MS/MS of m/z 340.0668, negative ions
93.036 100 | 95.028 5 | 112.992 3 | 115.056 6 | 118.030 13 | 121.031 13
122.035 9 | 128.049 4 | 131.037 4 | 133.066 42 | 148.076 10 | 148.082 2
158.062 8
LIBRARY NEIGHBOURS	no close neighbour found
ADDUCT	[M-H]-
NEUTRAL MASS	341.0743
FORMULA	C15H14ClF2N3O2
FRAGMENTS	148.076 C9H10NO-, 133.066 C9H9O-, 122.035 C5H4N3O-
SMILES	CCC(NC(=O)c1ncncc1Cl)c1ccccc1OC(F)F
INSTRUMENT	Bruker timsTOF Pro 2
COLLISION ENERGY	60 eV
CCS	171.1
